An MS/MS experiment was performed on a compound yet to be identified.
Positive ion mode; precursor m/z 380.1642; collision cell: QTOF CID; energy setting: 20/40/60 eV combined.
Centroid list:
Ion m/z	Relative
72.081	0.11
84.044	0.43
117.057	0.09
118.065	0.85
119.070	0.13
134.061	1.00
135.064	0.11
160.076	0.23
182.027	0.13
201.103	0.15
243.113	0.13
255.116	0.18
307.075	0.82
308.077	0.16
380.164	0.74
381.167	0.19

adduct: [M+H]+
formula: C18H25N3O4S
name: N,N-diethyl-1-[2-(5-oxopyrrolidin-2-yl)acetyl]-2,3-dihydro-1H-indole-5-sulfonamide
smiles: CCN(CC)S(=O)(=O)c1ccc2c(c1)CCN2C(=O)CC1CCC(=O)N1
